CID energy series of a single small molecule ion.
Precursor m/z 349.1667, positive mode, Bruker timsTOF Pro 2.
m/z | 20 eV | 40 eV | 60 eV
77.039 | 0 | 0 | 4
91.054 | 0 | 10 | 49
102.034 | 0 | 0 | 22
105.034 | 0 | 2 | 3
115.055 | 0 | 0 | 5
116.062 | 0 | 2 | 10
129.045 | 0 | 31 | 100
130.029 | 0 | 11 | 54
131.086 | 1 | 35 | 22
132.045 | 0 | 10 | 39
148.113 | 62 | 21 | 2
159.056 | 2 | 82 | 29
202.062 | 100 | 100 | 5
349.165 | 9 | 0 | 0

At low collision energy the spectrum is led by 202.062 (C10H8N3O2+); at high energy, 129.045 (C8H5N2+) takes over.
{"adduct": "[M+H]+", "formula": "C20H20N4O2", "smiles": "c1ccc2c(=O)[nH]c(CNC(=O)N3CCC(c4ccccc4)C3)nc2c1"}
